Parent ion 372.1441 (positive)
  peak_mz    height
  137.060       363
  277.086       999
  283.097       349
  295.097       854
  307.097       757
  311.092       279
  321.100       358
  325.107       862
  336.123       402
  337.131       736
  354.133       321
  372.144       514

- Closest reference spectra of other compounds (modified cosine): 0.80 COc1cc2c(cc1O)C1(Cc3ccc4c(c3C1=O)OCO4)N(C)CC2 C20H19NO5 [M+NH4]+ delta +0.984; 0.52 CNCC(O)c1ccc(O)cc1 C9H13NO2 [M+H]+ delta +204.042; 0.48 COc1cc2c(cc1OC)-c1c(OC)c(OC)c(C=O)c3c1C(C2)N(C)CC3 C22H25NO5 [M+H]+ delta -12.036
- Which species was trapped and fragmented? [M+H]+
- Which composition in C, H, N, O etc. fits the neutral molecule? C20H21NO6
- Molecular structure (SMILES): COc1cc2c(cc1O)C1(Cc3ccc4c(c3C1O)OCO4)[N+](C)([O-])CC2
- Compound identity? Fumaritine N-oxide
- Genus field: Fumaria
- Instrument: Orbitrap ID-X
- CE: NCE 30
